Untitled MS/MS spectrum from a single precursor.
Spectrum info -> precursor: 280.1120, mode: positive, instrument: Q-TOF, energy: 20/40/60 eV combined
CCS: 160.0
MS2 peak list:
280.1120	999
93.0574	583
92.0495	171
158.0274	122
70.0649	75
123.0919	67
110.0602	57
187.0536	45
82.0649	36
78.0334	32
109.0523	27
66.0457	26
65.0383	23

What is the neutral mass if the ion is [M+H]+? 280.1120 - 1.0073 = 279.1047 Da.
Mass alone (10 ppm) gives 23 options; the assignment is C13H17N3O2S, error +2.1 ppm, RDBE 7.
Fragment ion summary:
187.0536 C7H11N2O2S+, loss of C6H7N
158.0274 C6H8NO2S+, loss of C7H10N2
123.0919 C7H11N2+, loss of C6H7NO2S
93.0574 C6H7N+, loss of C7H11N2O2S
92.0495 C6H6N+, loss of C7H12N2O2S
82.0649 C5H8N+, loss of C8H10N2O2S
78.0334 C5H4N+, loss of C8H14N2O2S
70.0649 C4H8N+, loss of C9H10N2O2S
For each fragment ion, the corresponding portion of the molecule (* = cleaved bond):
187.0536 *S(=O)(=O)N(C)C1CCCC1C#N
158.0274 *S(=O)(=O)c1ccc(C)nc1
123.0919 *N(C)C1CCCC1C#N
92.0495 *c1ccc(C)nc1
The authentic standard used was N-(2-cyanocyclopentyl)-N,6-dimethylpyridine-3-sulfonamide, C13H17N3O2S, SMILES Cc1ccc(S(=O)(=O)N(C)C2CCCC2C#N)cn1.
